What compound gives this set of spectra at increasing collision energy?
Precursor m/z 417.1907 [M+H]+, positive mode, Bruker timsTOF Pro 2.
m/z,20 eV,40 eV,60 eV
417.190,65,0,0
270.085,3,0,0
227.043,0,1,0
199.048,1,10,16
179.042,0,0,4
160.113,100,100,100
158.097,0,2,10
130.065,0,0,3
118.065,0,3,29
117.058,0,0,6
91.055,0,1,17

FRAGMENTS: 199.048 C9H6F3N2+; 160.113 C11H14N+; 158.097 C11H12N+; 118.065 C8H8N+; 91.055 C7H7+
FORMULA: C22H23F3N4O
SMILES: CN(Cc1ccccc1N1CCCC1)C(=O)Cn1c(C(F)(F)F)nc2ccccc21
